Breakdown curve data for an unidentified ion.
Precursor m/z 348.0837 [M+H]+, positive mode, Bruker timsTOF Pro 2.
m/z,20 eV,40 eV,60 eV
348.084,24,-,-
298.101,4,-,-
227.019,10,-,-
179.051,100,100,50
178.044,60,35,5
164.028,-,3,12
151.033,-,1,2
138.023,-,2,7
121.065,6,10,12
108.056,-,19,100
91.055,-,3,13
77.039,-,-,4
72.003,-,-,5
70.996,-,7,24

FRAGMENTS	178.044 C8H8N3S+; 164.028 C7H6N3S+; 121.065 C8H9O+; 91.055 C7H7+
FORMULA	C16H17N3O2S2
SMILES	COc1cccc(CS(=O)Cc2csc(-c3cnn(C)c3)n2)c1
